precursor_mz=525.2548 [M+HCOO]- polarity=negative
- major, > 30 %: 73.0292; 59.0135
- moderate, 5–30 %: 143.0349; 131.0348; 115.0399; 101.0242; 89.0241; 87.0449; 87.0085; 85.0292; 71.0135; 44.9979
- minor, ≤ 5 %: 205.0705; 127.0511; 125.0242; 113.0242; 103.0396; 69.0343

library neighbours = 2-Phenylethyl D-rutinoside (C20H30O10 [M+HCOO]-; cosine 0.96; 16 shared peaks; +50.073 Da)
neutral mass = 480.2571
formula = C22H40O11
fragments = 73.0292 C3H5O2-; 71.0135 C3H3O2-; 59.0135 C2H3O2-
class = Fatty acyl glycosides
smiles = CC(=CCCC(C)(C)O)CCOC1OC(COC2OC(C)C(O)C(O)C2O)C(O)C(O)C1O
instrument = Orbitrap ID-X
collision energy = NCE 60%
